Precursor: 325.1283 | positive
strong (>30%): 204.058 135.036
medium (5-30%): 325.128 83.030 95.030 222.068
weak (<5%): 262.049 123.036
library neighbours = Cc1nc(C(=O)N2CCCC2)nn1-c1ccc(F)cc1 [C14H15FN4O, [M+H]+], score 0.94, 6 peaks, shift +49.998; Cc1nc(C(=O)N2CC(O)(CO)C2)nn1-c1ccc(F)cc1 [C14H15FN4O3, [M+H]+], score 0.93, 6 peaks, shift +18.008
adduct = [M+H]+
neutral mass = 324.1198
formula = C15H15F3N4O
precursor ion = C15H16F3N4O+
smiles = Cc1nc(C(=O)N(CC(F)F)C2CC2)nn1-c1ccc(F)cc1
instrument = Bruker timsTOF Pro 2
collision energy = 20/40/60 eV combined
